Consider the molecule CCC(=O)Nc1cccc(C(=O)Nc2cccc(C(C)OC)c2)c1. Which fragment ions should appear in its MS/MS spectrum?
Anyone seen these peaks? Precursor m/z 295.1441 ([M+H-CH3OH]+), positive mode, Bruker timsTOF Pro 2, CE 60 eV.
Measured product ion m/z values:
1) (65.039,19)
2) (77.039,41) C6H5+
3) (91.055,16) C7H7+
4) (92.050,100) C6H6N+
5) (94.066,12) C6H8N+
6) (103.055,30) C8H7+
7) (105.057,8) C7H7N+
8) (120.045,10) C7H6NO+
9) (120.081,18) C8H10N+
10) (133.053,24) C8H7NO+
11) (148.076,22) C9H10NO+
